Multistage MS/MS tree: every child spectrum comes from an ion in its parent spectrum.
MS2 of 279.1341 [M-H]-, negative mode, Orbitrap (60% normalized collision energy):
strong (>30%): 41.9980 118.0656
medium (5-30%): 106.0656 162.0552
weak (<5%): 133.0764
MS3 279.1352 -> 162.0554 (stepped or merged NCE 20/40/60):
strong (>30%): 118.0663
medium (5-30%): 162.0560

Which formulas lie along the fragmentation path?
C14H19N2O4- -(C5H11NO2)-> C9H8NO2-
FORMULA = C14H20N2O4
SMILES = CC(C)(C)OC(=O)NC(Cc1cccc(N)c1)C(=O)O
